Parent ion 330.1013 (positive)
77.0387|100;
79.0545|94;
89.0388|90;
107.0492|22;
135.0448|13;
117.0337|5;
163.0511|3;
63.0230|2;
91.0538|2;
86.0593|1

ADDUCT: [M+H]+
CANDIDATE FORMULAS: C14H19NO6S (+2.2 ppm), C10H19NO11 (-5.4 ppm), C14H20ClN3O2S (-7.5 ppm); 61 CHNOPSFCl formulas within 10 ppm
FORMULA: C14H19NO6S
FRAGMENTS: 135.0448 C8H7O2+, 117.0337 C8H5O+, 107.0492 C7H7O+, 89.0388 C7H5+, 79.0545 C6H7+, 77.0387 C6H5+
SMILES: CN(CC1COCCO1)S(=O)(=O)c1ccc(CC(=O)O)cc1
INSTRUMENT: Bruker timsTOF Pro 2
COLLISION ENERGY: 60 eV
CCS: 170.3
